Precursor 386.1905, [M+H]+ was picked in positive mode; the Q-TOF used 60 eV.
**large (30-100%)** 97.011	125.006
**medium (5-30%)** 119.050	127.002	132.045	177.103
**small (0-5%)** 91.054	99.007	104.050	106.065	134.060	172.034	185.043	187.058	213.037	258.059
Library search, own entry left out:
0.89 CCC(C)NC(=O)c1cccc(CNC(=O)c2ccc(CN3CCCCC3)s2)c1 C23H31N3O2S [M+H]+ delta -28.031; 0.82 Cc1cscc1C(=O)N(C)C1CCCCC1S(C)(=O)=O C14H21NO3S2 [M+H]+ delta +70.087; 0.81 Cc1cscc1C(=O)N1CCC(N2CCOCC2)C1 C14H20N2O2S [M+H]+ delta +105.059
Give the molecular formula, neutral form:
C21H27N3O2S
Annotate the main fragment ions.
177.103 C10H13N2O+, 132.045 C8H6NO+, 125.006 C6H5OS+, 119.050 C8H7O+, 97.011 C5H5S+
In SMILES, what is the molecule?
CCNC(=O)c1cccc(CNC(=O)c2ccc(CN3CCCCC3)s2)c1
Substance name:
N-{[3-(ethylcarbamoyl)phenyl]methyl}-5-[(piperidin-1-yl)methyl]thiophene-2-carboxamide
